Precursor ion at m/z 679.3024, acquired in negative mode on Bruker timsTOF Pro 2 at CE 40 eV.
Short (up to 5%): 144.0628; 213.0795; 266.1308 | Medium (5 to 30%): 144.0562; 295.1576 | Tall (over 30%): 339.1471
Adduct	[2M-H]-
Formula	C18H20N4O3
Smiles	O=C(O)C1CC2CCCCC2N1C(=O)c1ccc(-n2cncn2)cc1
Name	1-[4-(1H-1,2,4-triazol-1-yl)benzoyl]-octahydro-1H-indole-2-carboxylic acid
